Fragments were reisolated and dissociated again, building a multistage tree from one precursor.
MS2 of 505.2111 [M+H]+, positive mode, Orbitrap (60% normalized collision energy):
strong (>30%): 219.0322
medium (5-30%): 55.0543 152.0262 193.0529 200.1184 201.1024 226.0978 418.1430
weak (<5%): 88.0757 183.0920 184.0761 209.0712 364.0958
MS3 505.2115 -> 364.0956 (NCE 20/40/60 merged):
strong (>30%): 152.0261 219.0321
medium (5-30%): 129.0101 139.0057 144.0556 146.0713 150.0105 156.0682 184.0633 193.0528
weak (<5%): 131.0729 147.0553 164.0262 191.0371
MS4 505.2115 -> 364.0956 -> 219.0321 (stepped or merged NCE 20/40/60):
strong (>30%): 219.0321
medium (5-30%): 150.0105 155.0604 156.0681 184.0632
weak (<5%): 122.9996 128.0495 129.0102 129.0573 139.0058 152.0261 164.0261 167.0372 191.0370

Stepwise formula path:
C27H30ClN6O2+ -(C8H15NO)-> C19H15ClN5O+ -(C8H7N3)-> C11H8ClN2O+
formula	C27H29ClN6O2
class	Benzenoids > Benzene and substituted derivatives > Anilides
smiles	C1CN(C2CCN(c3ccc(NC(=O)c4cnn(-c5ccc(Cl)cc5)c4C)cc3C#N)CC2)CCO1
